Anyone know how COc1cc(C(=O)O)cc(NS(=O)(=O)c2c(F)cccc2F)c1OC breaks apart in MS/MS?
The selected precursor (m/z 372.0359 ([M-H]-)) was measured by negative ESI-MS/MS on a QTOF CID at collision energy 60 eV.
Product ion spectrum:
249.9987:999 186.0364:841 113.0206:269
93.0164:266 214.0310:125 158.0402:77
222.0035:65 166.0295:57 194.0243:43
277.9928:35 136.0396:33 138.0349:31
199.0434:24 120.0084:23
CCS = 175.5
